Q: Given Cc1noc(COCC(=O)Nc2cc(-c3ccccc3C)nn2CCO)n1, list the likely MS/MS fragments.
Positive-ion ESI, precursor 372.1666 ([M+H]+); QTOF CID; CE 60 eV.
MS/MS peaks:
91.055 = 24.0 [C7H7+];
97.040 = 16.5 [C4H5N2O+];
115.055 = 13.6;
116.052 = 13.5;
117.058 = 13.5;
118.066 = 17.1;
130.066 = 49.1;
132.080 = 13.1;
142.066 = 15.5 [C10H8N+];
144.081 = 13.5;
157.078 = 32.8 [C10H9N2+];
158.085 = 24.7 [C10H10N2+];
159.092 = 13.6 [C10H11N2+];
174.103 = 13.3 [C10H12N3+];
184.089 = 13.0 [C11H10N3+];
186.103 = 100.0 [C11H12N3+]
Collision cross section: 189.8
